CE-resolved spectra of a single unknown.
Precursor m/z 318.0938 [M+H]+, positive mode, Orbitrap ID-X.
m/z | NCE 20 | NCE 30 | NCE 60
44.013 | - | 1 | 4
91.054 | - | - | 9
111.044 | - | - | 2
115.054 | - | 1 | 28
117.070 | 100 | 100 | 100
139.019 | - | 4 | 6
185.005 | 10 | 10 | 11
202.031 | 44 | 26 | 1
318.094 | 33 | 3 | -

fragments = 202.031 C8H6F2NO3+, 185.005 C8H3F2O3+, 117.070 C9H9+, 115.054 C9H7+
formula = C17H13F2NO3
smiles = O=C(NC1Cc2ccccc2C1)c1ccc2c(c1)OC(F)(F)O2
